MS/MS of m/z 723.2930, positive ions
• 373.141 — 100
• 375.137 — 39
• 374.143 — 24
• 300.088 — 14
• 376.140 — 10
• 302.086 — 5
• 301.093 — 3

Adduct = [2M+Na]+
Neutral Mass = 350.1510
Formula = C17H23ClN4O2
Instrument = Bruker timsTOF Pro 2
Collision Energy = stepped 20/40/60 eV
Ccs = 261.2
